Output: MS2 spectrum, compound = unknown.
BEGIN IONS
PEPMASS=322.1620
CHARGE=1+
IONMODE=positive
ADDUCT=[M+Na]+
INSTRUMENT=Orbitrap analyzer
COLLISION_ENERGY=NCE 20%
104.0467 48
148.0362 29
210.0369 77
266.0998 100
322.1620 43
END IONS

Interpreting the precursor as [M+Na]+ gives M = 322.1620 - 22.9892, i.e. 299.1728 Da.
Exam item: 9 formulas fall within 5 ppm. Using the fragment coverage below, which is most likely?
C10H26ClN5O3 +1.2 ppm, 81%
C15H25NO5 -1.6 ppm, 100%
C11H21F4N5 -1.8 ppm, 89%
C9H26N5O4P +1.8 ppm, 81%
Going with C15H25NO5 here - most fragments fit it, -1.6 ppm off, RDBE 4.
Key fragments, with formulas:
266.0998 C11H17NNaO5+, loss of butene (C4H8)
210.0369 C7H9NNaO5+, loss of C8H16
148.0362 C6H7NNaO2+, loss of C9H18O3
104.0467 C5H7NNa+, loss of C10H18O5
Rough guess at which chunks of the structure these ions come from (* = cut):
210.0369 *OC(=O)NC1(C(=O)O*)C=CC(O)C1
Pretty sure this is CC(C)(C)OC(=O)NC1(C(=O)OC(C)(C)C)C=CC(O)C1 - formula checks out as C15H25NO5.
Why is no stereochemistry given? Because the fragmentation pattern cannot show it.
